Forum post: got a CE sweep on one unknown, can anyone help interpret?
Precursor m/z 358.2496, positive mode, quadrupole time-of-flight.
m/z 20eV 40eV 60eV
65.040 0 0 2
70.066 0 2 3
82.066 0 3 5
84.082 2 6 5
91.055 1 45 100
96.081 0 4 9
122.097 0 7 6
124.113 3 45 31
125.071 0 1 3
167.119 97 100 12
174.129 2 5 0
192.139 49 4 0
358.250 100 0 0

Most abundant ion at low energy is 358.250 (C21H32N3O2+); at high energy it is 91.055 (C7H7+).
Adduct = [M+H]+
Formula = C21H31N3O2
Smiles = O=C(NC1CCN(C2CC2)CC1)N1CCC(OCc2ccccc2)CC1
Name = 4-(benzyloxy)-N-(1-cyclopropylpiperidin-4-yl)piperidine-1-carboxamide
